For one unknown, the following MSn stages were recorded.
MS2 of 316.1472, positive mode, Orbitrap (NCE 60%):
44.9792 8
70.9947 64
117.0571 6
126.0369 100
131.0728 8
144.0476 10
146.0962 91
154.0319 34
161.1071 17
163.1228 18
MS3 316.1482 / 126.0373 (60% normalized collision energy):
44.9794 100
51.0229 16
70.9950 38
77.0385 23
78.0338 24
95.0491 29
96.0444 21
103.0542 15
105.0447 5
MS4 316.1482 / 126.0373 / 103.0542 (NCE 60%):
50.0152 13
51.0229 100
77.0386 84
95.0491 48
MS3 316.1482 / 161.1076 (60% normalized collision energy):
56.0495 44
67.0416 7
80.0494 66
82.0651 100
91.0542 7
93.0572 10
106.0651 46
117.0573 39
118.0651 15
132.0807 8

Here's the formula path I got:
C17H22N3OS+, minus C11H14N2O gives C6H8NS+
C17H22N3OS+, minus C7H9NOS gives C10H13N2+
ADDUCT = [M+H]+
FORMULA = C17H21N3OS
SMILES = CCc1nc(CC(=O)N2CCC(c3ccccn3)CC2)cs1
NAME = 2-(2-ethyl-1,3-thiazol-4-yl)-1-[4-(pyridin-2-yl)piperidin-1-yl]ethan-1-one
